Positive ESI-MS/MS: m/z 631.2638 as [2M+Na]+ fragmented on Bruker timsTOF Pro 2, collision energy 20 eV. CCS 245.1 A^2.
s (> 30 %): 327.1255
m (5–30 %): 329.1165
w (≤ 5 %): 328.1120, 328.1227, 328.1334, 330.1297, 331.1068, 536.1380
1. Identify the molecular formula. C15H20N4OS
2. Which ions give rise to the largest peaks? 327.1255 C15H20N4NaOS+
